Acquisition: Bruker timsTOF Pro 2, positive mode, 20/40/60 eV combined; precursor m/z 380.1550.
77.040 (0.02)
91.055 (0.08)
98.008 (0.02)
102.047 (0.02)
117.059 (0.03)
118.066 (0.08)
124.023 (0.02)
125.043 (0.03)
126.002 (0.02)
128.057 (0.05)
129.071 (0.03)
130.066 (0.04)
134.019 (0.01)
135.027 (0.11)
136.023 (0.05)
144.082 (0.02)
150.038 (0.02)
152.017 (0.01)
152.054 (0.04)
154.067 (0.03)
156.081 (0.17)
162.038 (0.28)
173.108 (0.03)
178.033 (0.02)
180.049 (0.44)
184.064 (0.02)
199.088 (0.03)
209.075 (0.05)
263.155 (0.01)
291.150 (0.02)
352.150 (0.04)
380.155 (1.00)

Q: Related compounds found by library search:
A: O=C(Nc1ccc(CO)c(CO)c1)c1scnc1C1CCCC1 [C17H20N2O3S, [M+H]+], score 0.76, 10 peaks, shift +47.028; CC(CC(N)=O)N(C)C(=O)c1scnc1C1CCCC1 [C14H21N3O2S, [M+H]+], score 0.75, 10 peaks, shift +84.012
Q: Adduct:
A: [M+H]+
Q: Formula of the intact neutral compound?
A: C20H21N5OS
Q: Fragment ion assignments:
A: 180.049 C9H10NOS+, 162.038 C9H8NS+, 135.027 C8H7S+
Q: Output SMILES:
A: O=C(c1scnc1C1CCCC1)N1CCc2c(nnn2-c2ccccc2)C1
